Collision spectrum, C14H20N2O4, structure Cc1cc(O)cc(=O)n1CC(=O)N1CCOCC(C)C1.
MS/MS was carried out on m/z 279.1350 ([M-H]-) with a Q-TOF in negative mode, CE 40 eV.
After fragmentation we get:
    m/z 92.0496 intensidad 130
    m/z 94.0290 intensidad 92
    m/z 95.0132 intensidad 73
    m/z 96.0449 intensidad 90
    m/z 108.0444 intensidad 21
    m/z 109.0289 intensidad 26
    m/z 120.0451 intensidad 222
    m/z 121.0294 intensidad 22
    m/z 122.0241 intensidad 129
    m/z 136.0401 intensidad 999
    m/z 149.0113 intensidad 49
    m/z 164.0350 intensidad 516
CCS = 164.4
